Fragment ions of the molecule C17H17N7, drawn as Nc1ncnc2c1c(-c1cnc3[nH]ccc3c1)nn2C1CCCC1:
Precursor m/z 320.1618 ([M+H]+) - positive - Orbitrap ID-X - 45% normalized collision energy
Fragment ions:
235.073=60  252.099=999  320.162=43
